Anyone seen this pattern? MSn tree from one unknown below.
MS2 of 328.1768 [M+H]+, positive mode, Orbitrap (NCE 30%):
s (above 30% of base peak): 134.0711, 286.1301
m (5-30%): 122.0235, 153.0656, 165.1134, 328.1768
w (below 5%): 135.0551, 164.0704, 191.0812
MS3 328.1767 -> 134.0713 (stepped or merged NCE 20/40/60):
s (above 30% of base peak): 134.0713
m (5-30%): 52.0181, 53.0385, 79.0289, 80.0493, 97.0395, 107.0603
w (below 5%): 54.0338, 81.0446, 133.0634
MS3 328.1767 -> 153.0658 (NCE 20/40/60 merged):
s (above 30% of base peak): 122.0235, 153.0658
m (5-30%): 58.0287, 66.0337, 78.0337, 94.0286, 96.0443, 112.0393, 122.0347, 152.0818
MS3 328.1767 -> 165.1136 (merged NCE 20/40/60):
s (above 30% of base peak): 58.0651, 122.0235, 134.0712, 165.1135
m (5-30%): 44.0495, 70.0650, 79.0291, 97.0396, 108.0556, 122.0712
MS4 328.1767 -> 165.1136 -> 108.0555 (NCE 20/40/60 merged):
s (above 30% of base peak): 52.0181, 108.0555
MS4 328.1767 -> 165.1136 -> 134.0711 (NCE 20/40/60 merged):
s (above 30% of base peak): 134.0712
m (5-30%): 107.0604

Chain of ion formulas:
C17H22N5O2+ -(C10H14N2O2)-> C7H8N3+
C17H22N5O2+ -(C10H13N3)-> C7H9N2O2+
C17H22N5O2+ -(C9H9NO2)-> C8H13N4+ -(C3H7N)-> C5H6N3+
C17H22N5O2+ -(C9H9NO2)-> C8H13N4+ -(CH5N)-> C7H8N3+
Which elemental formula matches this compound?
C17H21N5O2
Structure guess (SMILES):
CC(C)Oc1ccc(C(=O)N(C)C2CN(c3cnccn3)C2)cn1
